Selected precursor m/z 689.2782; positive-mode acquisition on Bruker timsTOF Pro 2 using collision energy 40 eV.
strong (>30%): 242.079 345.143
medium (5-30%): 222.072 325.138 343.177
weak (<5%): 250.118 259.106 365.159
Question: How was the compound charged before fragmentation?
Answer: [2M+H]+
Question: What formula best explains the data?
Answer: C16H19F3N2O3
